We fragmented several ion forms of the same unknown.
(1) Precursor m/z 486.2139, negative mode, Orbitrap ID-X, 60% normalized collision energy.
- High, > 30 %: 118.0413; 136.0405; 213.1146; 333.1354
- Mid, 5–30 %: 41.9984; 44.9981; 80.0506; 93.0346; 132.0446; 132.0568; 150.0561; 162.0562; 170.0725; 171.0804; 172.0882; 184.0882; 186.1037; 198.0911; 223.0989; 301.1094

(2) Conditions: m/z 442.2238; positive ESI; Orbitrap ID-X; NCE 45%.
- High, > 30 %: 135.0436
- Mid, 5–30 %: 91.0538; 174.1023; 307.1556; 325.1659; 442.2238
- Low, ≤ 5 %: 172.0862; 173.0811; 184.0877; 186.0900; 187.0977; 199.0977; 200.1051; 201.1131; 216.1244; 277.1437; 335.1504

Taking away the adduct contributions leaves 441.2157 from 486.2139 as [M+HCOO]-; 441.2165 from 442.2238 as [M+H]+.
Formula: C26H27N5O2
Fragments: from the [M+HCOO]- precursor, 333.1354 C19H17N4O2-, 301.1094 C18H13N4O-, 213.1146 C12H13N4-, 136.0405 C7H6NO2-, 118.0413 C6H4N3-
Class: Organoheterocyclic compounds / Piperidines
Smiles: COc1ccccc1C(=O)N1CCCC2(C1)Nc1cccnc1N=C2NCc1ccccc1
